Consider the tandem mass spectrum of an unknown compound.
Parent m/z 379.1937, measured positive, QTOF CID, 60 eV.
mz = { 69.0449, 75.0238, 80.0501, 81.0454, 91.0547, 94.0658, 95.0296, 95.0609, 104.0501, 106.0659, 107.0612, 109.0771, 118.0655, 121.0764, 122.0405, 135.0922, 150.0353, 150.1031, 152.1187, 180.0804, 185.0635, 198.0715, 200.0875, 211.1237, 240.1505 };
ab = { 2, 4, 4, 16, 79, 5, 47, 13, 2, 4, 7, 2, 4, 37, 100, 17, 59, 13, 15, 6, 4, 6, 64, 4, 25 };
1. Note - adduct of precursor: [M+H]+
2. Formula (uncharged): C22H23FN4O
3. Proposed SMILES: O=C(Nc1ccc(F)cc1)C(c1ccccc1)N1CCC(c2ccn[nH]2)CC1
4. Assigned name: N-(4-fluorophenyl)-2-phenyl-2-[4-(1H-pyrazol-5-yl)piperidin-1-yl]acetamide
